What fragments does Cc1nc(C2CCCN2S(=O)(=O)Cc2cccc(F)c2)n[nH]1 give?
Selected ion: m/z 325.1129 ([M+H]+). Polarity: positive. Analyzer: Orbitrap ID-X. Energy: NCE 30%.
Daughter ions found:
strong (>30%): 109.0449 [C7H6F+] 178.1030 199.0651 [C7H11N4OS+]
medium (5-30%): 70.0651 [C4H8N+] 123.0792 [C6H9N3+] 151.0979 [C7H11N4+] 153.1136 [C7H13N4+] 192.0934 261.1512
weak (<5%): 84.0556 [C3H6N3+] 134.0715 [C7H8N3+] 136.0870 [C7H10N3+] 181.0546 [C7H9N4S+] 325.1133 [C14H18FN4O2S+]
